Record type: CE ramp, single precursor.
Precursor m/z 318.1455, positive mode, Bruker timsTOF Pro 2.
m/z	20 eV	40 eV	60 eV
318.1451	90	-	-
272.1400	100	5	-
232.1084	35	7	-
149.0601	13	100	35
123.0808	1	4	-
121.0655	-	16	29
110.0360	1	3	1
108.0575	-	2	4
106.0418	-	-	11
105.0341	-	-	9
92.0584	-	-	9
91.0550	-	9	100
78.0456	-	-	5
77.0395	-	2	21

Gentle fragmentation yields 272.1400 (C15H18N3O2+) as the main ion, while stronger fragmentation makes 91.0550 (C7H7+) the main ion.
adduct: [M+H]+
fragments: 272.1400 C15H18N3O2+; 232.1084 C12H14N3O2+; 149.0601 C9H9O2+; 121.0655 C8H9O+; 106.0418 C5H4N3+; 91.0550 C7H7+; 77.0395 C6H5+
formula: C16H19N3O4
smiles: c1(NC(=O)c2ccc(C)c(OC)c2)cnn(C(C)(C)C(=O)O)c1
